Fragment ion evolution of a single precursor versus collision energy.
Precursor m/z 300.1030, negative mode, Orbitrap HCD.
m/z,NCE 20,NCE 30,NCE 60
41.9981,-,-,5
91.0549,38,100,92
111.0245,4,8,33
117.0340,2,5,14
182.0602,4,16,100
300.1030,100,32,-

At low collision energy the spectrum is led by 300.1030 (C20H14NO2-); at high energy, 182.0602 (C12H8NO-) takes over.
Q: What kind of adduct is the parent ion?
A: [M-H]-
Q: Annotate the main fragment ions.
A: 182.0602 C12H8NO-, 117.0340 C8H5O-, 91.0549 C7H7-
Q: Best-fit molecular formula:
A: C20H15NO2
Q: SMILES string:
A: O=C(Cc1ccccc1)Nc1ccc2c(c1)oc1ccccc12
